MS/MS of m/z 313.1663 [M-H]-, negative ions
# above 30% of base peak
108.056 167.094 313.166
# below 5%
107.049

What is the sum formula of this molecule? C17H22N4O2. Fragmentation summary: 167.094 C7H11N4O-, 108.056 C5H6N3-. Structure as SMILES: Cc1ccc(CC(=O)NCC2CCC(c3ncn[nH]3)O2)cc1C. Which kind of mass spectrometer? Bruker timsTOF Pro 2. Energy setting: stepped 20/40/60 eV. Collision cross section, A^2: 176.3.
